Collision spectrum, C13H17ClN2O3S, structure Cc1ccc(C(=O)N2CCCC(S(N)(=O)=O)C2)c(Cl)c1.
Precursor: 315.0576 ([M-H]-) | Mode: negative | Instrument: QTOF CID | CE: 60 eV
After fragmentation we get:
{"mz": [61.971, 63.962, 78.974, 79.982],
 "I": [0.07, 0.17, 0.66, 1.00],
 "annotation": ["NOS-", "O2S-", "HNO2S-", "H2NO2S-"]}
